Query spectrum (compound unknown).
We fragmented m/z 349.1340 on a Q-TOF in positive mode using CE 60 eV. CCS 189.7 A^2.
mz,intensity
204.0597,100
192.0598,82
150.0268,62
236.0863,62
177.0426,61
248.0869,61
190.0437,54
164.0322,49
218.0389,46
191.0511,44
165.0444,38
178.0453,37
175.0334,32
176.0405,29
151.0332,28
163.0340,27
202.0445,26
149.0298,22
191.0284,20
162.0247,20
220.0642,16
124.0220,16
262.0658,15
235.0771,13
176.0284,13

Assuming [M+H]+, what neutral mass results? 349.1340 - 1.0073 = 348.1267 Da.
For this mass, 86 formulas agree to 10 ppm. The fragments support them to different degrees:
C16H20N4O3S +3.2 ppm, 81%
C14H17FN8S -3.9 ppm, 67%
C8H16F4N8O3 -4.1 ppm, 62%
C15H22ClFN2O4 +4.3 ppm, 71%
m/z 178.0453 unexplained by C15H22ClFN2O4; explained by C16H20N4O3S as C8H8N3S+.
The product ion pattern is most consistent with C16H20N4O3S (mass error +3.2 ppm, RDBE 9).
Reading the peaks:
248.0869 C12H14N3OS+, loss of C4H7NO2
236.0863 C11H14N3OS+, loss of C5H7NO2
218.0389 C10H8N3OS+, loss of C6H13NO2
204.0597 C10H10N3S+, loss of C6H11NO3
192.0598 C9H10N3S+, loss of C7H11NO3
190.0437 C9H8N3S+, loss of C7H13NO3
178.0453 C8H8N3S+, loss of C8H13NO3
175.0334 C9H7N2S+, loss of C7H14N2O3
150.0268 C7H6N2S+, loss of C9H15N2O3
Our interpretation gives N-({[2-(morpholin-4-yl)-1,3-benzothiazol-6-yl]carbamoyl}methyl)propanamide (C16H20N4O3S): CCC(=O)NCC(=O)Nc1ccc2nc(N3CCOCC3)sc2c1
